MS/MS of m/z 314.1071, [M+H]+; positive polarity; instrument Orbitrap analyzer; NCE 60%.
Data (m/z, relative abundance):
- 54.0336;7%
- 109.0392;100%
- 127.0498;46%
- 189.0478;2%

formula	C15H15N5OS
smiles	Cc1csc(Nc2ccc(NC(=O)c3ccn(C)n3)cc2)n1
